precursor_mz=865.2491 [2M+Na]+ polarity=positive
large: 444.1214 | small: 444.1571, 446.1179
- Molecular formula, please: C22H20ClN5O2
- MS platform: Bruker timsTOF Pro 2
- Energy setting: 40 eV
- CCS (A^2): 287.9
